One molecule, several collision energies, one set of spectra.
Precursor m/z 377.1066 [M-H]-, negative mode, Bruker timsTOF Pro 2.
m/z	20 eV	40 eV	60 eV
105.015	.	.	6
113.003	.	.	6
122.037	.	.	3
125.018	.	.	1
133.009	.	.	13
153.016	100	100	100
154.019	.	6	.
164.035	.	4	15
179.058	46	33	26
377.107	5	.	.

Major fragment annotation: 153.016 C8H3F2O-, 133.009 C8H2FO-. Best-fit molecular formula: C17H16F2N4O4. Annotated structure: Cn1c(=O)c2c(ncn2CCOC(=O)Cc2cccc(F)c2F)n(C)c1=O.
